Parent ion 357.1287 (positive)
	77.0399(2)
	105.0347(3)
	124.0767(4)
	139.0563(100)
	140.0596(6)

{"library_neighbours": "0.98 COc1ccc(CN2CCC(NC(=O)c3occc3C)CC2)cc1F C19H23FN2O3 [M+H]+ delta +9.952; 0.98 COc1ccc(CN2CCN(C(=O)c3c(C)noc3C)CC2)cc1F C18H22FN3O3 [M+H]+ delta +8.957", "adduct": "[M+H]+", "neutral_mass": "356.1206", "formula": "C16H21FN2O4S", "fragments": "139.0563 C8H8FO+", "smiles": "COc1ccc(CN(C)Cc2ccc(S(=O)(=O)N(C)C)o2)cc1F", "instrument": "Bruker timsTOF Pro 2", "collision_energy": "40 eV", "ccs": "183.8"}
